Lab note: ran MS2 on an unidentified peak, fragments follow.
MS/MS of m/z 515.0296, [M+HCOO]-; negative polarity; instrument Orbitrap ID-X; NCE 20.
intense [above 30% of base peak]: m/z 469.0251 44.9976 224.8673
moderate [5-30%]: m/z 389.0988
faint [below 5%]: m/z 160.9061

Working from [M+HCOO]-: M = 515.0296 - 44.9982 = 470.0314 Da.
Allowing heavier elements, C19H23BrN2O3S2 fits at -4.1 ppm (RDBE 9).
Observed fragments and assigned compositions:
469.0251 C19H22BrN2O3S2-, loss of formic acid from the adduct (CH2O2)
389.0988 C19H21N2O3S2-, loss of CH3BrO2
224.8673 C4H2BrO2S2-, loss of C16H22N2O3
160.9061 C4H2BrS-, loss of C16H22N2O5S
Structural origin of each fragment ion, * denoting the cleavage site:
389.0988 *c1ccc(S(=O)(=O)N2CCC(C)(C(=O)NCc3ccccc3C)CC2)s1
224.8673 *S(=O)(=O)c1ccc(Br)s1
160.9061 *c1ccc(Br)s1
The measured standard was 1-[(5-BROMOTHIOPHEN-2-YL)SULFONYL]-4-METHYL-N-[(2-METHYLPHENYL)METHYL]PIPERIDINE-4-CARBOXAMIDE (C19H23BrN2O3S2), SMILES Cc1ccccc1CNC(=O)C1(C)CCN(S(=O)(=O)c2ccc(Br)s2)CC1.
